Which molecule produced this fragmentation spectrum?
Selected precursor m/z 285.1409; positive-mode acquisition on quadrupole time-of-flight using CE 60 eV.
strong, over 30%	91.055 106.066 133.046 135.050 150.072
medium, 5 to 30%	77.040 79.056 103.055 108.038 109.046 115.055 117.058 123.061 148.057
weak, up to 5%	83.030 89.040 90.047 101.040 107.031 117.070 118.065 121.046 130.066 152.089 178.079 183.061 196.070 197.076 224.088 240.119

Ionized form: [M+H]+
Chemical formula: C17H17FN2O
Assigned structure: NC(C(=O)N1CCc2c(F)cccc2C1)c1ccccc1
